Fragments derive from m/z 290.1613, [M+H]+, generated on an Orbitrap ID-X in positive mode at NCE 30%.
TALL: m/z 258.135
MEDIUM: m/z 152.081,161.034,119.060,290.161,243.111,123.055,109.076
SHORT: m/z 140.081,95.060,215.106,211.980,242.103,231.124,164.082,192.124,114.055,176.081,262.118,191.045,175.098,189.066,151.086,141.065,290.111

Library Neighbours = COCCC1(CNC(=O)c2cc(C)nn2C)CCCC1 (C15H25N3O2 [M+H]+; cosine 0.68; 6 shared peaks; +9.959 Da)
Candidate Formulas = C14H19N5O2 (+0.5 ppm), C11H23ClF3N3 (+2.6 ppm), C9H20ClN9 (+3.5 ppm); 6 CHNOPSFCl formulas within 5 ppm
Formula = C14H19N5O2
Precursor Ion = C14H20N5O2+
Fragments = 258.135 C13H16N5O+; 152.081 C7H10N3O+; 119.060 C7H7N2+
Smiles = C1N(c2nc(C)cc(OC)n2)CC1(OC)c1ccnn1C
